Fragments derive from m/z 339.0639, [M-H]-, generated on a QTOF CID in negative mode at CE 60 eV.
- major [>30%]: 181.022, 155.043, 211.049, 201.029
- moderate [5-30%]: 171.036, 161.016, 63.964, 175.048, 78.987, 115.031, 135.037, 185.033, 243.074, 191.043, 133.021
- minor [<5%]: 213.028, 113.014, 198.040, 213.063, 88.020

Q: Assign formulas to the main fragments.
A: 211.049 C10H6F3N2-; 201.029 C8H4F3N2O-; 185.033 C8H4F3N2-; 181.022 C8H3F2N2O-; 175.048 C7H6F3N2-; 155.043 C7H5F2N2-; 78.987 CH3O2S-; 63.964 O2S-
Q: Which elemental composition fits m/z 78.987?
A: CH3O2S-
Q: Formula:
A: C12H15F3N2O4S
Q: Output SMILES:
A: COC(C)C(=O)Nc1cc(C(F)(F)F)ccc1NS(C)(=O)=O
Q: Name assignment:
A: N-[2-methanesulfonamido-5-(trifluoromethyl)phenyl]-2-methoxypropanamide
